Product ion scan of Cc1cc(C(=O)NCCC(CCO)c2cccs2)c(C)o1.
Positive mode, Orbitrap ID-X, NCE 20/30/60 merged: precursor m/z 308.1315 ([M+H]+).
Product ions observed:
+ ≤ 5 % at m/z 53.0384.
++ 5–30 % at m/z 43.0177, 81.0332, 168.0840, 308.1314.
+++ > 30 % at m/z 123.0437.
